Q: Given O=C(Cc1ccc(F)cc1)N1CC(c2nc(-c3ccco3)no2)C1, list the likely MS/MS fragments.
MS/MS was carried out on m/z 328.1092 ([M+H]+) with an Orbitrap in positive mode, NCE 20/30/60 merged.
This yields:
  55.0175 : 80 [C3H3O+]
  56.0492 : 5 [C3H6N+]
  84.0439 : 19 [C4H6NO+]
  109.0444 : 100 [C7H6F+]
  163.0499 : 25 [C8H7N2O2+]
  192.0766 : 32 [C9H10N3O2+]
  220.0769 : 5
  328.1088 : 29 [C17H15FN3O3+]
